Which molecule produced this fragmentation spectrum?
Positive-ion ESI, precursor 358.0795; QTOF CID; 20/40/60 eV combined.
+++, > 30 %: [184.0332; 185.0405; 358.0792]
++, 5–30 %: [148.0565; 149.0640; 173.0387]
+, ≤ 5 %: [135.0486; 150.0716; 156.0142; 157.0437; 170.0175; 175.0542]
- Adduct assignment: [M+H]+
- What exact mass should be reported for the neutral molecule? 357.0714
- Precursor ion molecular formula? C15H18ClFN3O2S+
- How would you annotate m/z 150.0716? C9H9FN+
- Anyone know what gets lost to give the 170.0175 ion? C7H12N2O2S
- Formula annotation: C15H17ClFN3O2S
- Total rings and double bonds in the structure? 8
- Substructures: aniline nitrogen; sulfonamide; benzene ring; imidazole; aryl fluoride; aryl chloride
- Identified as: 5-chloro-8-fluoro-1-{[1-(propan-2-yl)-1H-imidazol-4-yl]sulfonyl}-1,2,3,4-tetrahydroquinoline
- Structure, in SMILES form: CC(C)n1cnc(S(=O)(=O)N2CCCc3c(Cl)ccc(F)c32)c1
